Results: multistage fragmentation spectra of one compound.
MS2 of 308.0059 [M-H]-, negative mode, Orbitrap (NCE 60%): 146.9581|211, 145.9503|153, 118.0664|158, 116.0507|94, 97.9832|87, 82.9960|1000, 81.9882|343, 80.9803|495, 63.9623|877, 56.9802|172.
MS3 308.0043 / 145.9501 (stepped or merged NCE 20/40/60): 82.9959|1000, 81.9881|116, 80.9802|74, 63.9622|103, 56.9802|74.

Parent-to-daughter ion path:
C13H10NO4S2-, minus C9H8NO2 gives C4H2O2S2-
{"formula": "C13H11NO4S2", "smiles": "O=C(O)c1cc(S(=O)(=O)N2CCc3ccccc32)cs1"}
